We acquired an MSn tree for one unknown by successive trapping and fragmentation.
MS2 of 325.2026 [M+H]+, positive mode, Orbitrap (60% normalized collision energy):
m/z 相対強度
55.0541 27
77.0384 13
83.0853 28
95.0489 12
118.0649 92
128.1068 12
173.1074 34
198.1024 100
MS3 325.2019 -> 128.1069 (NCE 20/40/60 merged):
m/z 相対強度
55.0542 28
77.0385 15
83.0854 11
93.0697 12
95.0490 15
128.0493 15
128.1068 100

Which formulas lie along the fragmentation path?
C19H25N4O+ -(C12H11N3)-> C7H14NO+
Which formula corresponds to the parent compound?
C19H24N4O
Annotation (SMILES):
Cc1nn(-c2ccccc2)c(C)c1C=NNC(=O)C1CCCCC1
